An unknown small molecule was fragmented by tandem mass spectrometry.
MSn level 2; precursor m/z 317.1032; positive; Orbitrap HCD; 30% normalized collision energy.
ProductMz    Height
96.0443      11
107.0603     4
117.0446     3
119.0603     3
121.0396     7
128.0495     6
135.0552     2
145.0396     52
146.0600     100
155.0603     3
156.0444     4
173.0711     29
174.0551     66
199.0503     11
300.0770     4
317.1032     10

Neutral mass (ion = [M+H]+): 317.1032 - 1.0073 = 316.0959 Da.
We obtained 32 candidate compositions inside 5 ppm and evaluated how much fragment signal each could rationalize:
C18H12N4O2 -0.3 ppm, 100%
C9H14FN8O2P -0.7 ppm, 100%
C10H14ClFN8O -1.2 ppm, 98%
C15H13FN4O3 -3.9 ppm, 99%
Equal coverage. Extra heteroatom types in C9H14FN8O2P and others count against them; C18H12N4O2 stands (-0.3 ppm, RDBE 15).
Consistent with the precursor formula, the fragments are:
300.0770 C18H10N3O2+, loss of ammonia (H3N)
173.0711 C10H9N2O+, loss of C8H4N2O
156.0444 C10H6NO+, loss of C8H7N3O
145.0396 C8H5N2O+, loss of C10H8N2O
128.0495 C9H6N+, loss of C9H7N3O2
Rough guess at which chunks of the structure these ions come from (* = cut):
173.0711 *NC(=O)c1nccc2ccccc12
156.0444 *C(=O)c1nccc2ccccc12
145.0396 *c1cc(-c2ccccn2)no1
128.0495 *c1nccc2ccccc12
Everything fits N-[3-(PYRIDIN-2-YL)-1,2-OXAZOL-5-YL]ISOQUINOLINE-1-CARBOXAMIDE, C18H12N4O2, SMILES O=C(Nc1cc(-c2ccccn2)no1)c1nccc2ccccc12.
